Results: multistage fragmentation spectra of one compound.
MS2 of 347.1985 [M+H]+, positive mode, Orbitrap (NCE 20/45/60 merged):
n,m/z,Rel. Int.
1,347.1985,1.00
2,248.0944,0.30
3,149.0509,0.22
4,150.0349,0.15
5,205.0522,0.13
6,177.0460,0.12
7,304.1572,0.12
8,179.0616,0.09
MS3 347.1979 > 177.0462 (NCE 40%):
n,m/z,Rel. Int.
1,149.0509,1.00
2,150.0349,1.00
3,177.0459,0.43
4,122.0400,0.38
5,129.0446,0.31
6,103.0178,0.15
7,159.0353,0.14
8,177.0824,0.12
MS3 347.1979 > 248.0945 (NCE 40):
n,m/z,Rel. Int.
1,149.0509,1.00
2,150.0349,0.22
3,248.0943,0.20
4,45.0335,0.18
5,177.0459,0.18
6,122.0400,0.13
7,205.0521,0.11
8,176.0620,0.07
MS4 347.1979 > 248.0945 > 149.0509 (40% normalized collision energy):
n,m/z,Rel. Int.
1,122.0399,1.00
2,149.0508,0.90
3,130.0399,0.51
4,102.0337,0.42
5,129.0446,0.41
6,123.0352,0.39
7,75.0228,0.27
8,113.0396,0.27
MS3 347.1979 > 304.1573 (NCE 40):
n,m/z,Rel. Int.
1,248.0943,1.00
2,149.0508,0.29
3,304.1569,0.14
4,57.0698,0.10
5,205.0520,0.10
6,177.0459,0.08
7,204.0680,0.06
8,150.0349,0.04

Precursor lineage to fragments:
C17H24FN6O+ -(C6H13N)-> C11H11FN5O+
C17H24FN6O+ -(C2H5N)-> C15H19FN5O+
Q: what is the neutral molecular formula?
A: C17H23FN6O
Q: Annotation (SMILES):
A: c1ccc(F)c(Nc2n[nH]nc2C(=O)N2CCN(CC(C)C)CC2)c1
Q: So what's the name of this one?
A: {5-[(2-fluorophenyl)amino]-1H-1,2,3-triazol-4-yl}[4-(2-methylpropyl)piperazin-1-yl]methanone
